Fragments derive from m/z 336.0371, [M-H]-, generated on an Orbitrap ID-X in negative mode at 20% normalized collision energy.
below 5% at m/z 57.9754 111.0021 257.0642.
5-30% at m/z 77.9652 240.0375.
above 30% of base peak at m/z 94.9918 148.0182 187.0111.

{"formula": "C8H15N7O2S3", "fragments": "187.0111 C5H7N4S2-, 148.0182 C3H6N3O2S-, 77.9652 NO2S-", "class": "Azoles / Thiazoles", "smiles": "NC(N)=Nc1nc(CSCCC(N)=NS(N)(=O)=O)cs1", "name": "famotidine"}
